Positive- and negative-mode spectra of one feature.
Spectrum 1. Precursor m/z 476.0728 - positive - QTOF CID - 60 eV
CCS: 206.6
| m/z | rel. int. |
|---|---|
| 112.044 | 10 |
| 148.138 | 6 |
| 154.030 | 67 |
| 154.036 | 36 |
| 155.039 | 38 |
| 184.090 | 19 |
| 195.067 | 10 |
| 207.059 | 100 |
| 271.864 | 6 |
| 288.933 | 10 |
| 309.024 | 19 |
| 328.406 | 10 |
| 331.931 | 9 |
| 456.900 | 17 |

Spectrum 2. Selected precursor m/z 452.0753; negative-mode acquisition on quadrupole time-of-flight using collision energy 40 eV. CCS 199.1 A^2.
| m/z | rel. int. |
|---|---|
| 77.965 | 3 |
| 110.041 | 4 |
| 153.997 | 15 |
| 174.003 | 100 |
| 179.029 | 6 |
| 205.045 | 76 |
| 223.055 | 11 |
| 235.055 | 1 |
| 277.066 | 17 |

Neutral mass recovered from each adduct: 453.0836 from 476.0728 as [M+Na]+; 453.0826 from 452.0753 as [M-H]-.
1. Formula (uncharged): C19H20FN3O5S2
2. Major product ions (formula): from the [M-H]- precursor, 205.045 C10H9N2OS-, 179.029 C8H7N2OS-, 174.003 C6H5FNO2S-, 153.997 C6H4NO2S-
3. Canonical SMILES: Cc1sc2nc(C(C)OC(=O)CCNS(=O)(=O)c3ccccc3F)[nH]c(=O)c2c1C
4. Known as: 1-{5,6-dimethyl-4-oxo-3H,4H-thieno[2,3-d]pyrimidin-2-yl}ethyl 3-(2-fluorobenzenesulfonamido)propanoate
